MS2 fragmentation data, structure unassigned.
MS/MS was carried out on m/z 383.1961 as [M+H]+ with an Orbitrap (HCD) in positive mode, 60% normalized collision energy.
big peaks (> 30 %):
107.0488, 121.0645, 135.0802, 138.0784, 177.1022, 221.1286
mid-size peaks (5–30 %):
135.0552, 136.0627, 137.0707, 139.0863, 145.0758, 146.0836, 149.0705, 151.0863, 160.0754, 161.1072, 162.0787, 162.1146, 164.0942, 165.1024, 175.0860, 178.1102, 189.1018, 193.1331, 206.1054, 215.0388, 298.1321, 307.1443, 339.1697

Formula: C22H26N2O4
Smiles: CCOc1ccc(CC(=O)Nc2ccc(N3CCCCC3=O)c(OC)c2)cc1
